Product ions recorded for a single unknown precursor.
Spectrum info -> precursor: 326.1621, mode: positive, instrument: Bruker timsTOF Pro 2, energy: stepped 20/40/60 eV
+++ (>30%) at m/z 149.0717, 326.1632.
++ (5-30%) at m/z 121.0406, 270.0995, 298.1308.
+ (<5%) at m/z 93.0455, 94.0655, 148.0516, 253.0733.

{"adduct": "[M+H]+", "neutral_mass": "325.1539", "precursor_ion": "C17H20N5O2+", "fragments": "298.1308 C15H16N5O2+, 270.0995 C13H12N5O2+, 149.0717 C8H9N2O+, 121.0406 C6H5N2O+, 93.0455 C5H5N2+", "neutral_losses": "C2H4 (ethylene) to 298.1308", "formula": "C17H19N5O2", "rdbe": "11", "groups": "amide, aniline nitrogen, benzene ring, pyridine, imidazole", "name": "6-(diethylamino)-N-(2-oxo-2,3-dihydro-1H-1,3-benzodiazol-5-yl)pyridine-3-carboxamide", "smiles": "CCN(CC)c1ccc(C(=O)Nc2ccc3[nH]c(=O)[nH]c3c2)cn1"}
